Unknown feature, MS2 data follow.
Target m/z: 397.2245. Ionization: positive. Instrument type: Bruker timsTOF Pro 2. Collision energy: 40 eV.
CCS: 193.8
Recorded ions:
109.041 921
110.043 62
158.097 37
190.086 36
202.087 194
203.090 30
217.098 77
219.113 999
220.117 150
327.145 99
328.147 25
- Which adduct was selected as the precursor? [M+H]+
- Neutral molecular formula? C22H28N4O3
- Anyone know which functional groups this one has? amide; carbamate; benzene ring; pyrazole
- Enter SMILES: CCC(CC)n1nc(C)cc1C(=O)N1CCc2c(cccc2N2CCOC2=O)C1
